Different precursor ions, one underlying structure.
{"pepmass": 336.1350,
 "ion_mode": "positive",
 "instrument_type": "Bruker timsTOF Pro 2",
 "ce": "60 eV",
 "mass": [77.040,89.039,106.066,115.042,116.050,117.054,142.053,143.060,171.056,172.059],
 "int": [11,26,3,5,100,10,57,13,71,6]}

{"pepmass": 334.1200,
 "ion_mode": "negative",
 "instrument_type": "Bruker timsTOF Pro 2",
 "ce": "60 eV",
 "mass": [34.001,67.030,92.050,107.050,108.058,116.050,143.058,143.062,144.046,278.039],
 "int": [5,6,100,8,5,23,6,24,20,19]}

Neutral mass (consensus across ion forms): 335.1277 from 336.1350 as [M+H]+; 335.1273 from 334.1200 as [M-H]-
Question: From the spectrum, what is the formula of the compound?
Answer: C19H17N3O3
Question: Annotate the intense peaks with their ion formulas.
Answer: from the [M-H]- precursor, 144.046 C9H6NO-, 143.062 C9H7N2-, 92.050 C6H6N-, 67.030 C3H3N2-
Question: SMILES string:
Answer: O=C(O)CCc1ccc(NC(=O)c2ccn(-c3ccccc3)n2)cc1
